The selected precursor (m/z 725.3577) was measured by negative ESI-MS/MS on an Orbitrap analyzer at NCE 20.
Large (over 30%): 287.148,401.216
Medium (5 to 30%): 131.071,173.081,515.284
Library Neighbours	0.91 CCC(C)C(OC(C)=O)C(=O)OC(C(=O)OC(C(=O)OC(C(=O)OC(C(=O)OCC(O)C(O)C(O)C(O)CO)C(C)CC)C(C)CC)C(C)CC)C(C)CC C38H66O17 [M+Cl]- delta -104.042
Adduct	[M+HCOO]-
Formula	C32H56O15
Rdbe	5
Class	Depsipeptides
Smiles	CCC(C)C(OC(C)=O)C(=O)OC(C(=O)OC(C(=O)OC(C(=O)OCC(O)C(O)C(O)C(O)CO)C(C)CC)C(C)CC)C(C)CC
